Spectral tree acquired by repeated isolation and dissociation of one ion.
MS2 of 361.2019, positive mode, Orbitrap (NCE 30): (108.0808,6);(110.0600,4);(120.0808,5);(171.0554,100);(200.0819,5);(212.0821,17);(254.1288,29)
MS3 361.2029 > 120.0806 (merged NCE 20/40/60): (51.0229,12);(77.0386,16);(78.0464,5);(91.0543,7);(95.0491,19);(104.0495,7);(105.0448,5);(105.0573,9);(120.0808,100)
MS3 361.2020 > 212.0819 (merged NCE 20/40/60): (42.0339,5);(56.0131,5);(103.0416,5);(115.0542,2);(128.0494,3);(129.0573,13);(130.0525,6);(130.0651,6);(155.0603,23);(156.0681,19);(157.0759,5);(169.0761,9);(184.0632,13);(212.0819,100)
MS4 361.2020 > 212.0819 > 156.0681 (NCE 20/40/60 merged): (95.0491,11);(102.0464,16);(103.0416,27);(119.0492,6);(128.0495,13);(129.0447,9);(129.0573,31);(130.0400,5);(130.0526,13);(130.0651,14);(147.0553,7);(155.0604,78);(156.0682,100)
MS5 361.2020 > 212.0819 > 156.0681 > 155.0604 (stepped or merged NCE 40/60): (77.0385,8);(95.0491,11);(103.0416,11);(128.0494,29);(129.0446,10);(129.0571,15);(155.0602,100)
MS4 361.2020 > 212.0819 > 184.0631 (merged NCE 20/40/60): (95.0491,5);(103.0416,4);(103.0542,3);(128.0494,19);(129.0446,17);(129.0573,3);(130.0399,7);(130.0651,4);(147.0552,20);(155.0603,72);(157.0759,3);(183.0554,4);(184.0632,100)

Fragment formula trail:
C22H25N4O+ -(C14H15N3O)-> C8H10N+
C22H25N4O+ -(C10H15N)-> C12H10N3O+ -(CH2N)-> C11H8N2O+
Determine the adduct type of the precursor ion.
[M+H]+
Molecular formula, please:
C22H24N4O
Top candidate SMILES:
CN(c1ccccc1)C1CCN(C(=O)c2ccnn2-c2ccccc2)CC1
